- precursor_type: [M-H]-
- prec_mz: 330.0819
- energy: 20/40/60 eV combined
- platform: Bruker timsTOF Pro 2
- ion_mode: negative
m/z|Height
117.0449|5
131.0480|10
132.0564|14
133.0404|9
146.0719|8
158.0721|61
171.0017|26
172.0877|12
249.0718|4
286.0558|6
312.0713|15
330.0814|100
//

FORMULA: C17H15ClFN3O
RDBE: 11
SMILES: Fc1ccc(C2CN(c3nc4ccccc4[nH]3)CCO2)cc1Cl
